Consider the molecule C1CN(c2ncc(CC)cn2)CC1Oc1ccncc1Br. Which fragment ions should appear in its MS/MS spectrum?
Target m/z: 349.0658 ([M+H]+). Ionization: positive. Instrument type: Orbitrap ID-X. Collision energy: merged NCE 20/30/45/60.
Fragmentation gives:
125.0708 7
136.0867 10
147.0915 2
161.0947 17
173.9549 6
174.1026 7
176.1181 100
349.0653 17
